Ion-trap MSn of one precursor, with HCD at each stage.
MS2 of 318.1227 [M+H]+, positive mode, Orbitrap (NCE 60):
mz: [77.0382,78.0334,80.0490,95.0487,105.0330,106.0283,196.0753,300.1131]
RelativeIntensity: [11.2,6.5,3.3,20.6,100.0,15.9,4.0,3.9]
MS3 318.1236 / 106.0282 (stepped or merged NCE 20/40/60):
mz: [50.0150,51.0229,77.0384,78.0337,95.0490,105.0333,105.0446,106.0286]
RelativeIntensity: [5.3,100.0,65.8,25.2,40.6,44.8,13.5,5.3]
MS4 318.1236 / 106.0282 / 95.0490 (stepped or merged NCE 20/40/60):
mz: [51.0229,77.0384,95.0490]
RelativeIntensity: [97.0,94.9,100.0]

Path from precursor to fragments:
C19H16N3O2+, minus C13H12N2O gives C6H4NO+
{"formula": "C19H15N3O2", "smiles": "O=C(Nc1ccc(NC(=O)c2cccnc2)cc1)c1ccccc1"}
